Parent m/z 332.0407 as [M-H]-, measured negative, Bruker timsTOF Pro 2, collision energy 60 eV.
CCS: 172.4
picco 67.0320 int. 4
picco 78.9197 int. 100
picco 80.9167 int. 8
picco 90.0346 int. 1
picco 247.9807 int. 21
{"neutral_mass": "333.0477", "formula": "C15H16BrN3O", "fragments": "247.9807 C10H7BrN3-; 78.9197 Br-", "name": "(1s,3s)-3-({[2-(4-bromophenyl)pyrimidin-4-yl]amino}methyl)cyclobutan-1-ol", "smiles": "OC1CC(CNc2ccnc(-c3ccc(Br)cc3)n2)C1"}
